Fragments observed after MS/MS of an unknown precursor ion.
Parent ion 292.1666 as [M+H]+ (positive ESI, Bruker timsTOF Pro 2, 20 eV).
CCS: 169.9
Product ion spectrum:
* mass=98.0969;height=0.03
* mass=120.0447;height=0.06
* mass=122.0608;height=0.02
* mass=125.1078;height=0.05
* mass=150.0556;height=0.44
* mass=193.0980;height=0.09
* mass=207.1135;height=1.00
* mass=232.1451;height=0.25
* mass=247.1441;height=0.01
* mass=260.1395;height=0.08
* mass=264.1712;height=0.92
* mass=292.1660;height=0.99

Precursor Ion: C15H22N3O3+
Neutral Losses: CO (carbon monoxide) to 264.1712
Formula: C15H21N3O3
Rdbe: 7
Smiles: c1ncc(COC)cc1C(=O)N1CCCNC(=O)C1CC
